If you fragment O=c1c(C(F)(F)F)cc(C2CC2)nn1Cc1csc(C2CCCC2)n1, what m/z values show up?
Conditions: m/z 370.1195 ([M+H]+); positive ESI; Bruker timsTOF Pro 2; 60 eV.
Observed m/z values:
69.071 : 4 C5H9+, 70.996 : 52, 96.082 : 50, 98.007 : 28, 117.058 : 3, 122.098 : 3, 124.022 : 4 C6H6NS+, 125.030 : 8 C6H7NS+, 132.081 : 12, 133.089 : 7, 138.039 : 4, 164.054 : 2, 165.061 : 4 C9H11NS+, 166.069 : 100
